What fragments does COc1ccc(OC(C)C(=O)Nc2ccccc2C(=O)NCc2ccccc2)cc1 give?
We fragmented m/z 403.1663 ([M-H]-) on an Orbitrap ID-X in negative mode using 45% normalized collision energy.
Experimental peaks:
92.0500	5	C6H6N-
108.0211	100	C6H4O2-
123.0446	40	C7H7O2-
146.0605	9	C9H8NO-
183.0681	7
225.1025	23	C14H13N2O-
233.0712	30	C15H9N2O-
235.0868	5	C15H11N2O-
242.0815	4
261.1025	18	C17H13N2O-
279.1131	39	C17H15N2O2-
316.1209	4
